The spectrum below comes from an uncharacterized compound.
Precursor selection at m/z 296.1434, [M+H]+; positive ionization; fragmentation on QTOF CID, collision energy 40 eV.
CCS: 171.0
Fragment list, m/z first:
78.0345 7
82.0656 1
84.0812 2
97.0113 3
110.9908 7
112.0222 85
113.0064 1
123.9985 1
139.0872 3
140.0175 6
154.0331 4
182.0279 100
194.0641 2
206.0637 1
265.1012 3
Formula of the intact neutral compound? C14H21N3O2S. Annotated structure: CNC1CCCN(C(=O)c2ccc(CNC(C)=O)s2)C1.
